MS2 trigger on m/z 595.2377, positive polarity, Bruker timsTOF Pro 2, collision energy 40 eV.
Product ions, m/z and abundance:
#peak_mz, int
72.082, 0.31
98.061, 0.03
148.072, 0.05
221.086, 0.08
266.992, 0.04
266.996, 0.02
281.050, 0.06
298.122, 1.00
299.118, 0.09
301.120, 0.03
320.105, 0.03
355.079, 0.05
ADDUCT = [2M+H]+
NEUTRAL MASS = 297.1147
FORMULA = C13H19N3O3S
FRAGMENTS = 298.122 C13H20N3O3S+, 72.082 C4H10N+
GROUPS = sulfonamide, urea, benzene ring, pyrrolidine
SMILES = CNS(=O)(=O)c1cccc(CNC(=O)N2CCCC2)c1
NAME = N-{[3-(methylsulfamoyl)phenyl]methyl}pyrrolidine-1-carboxamide
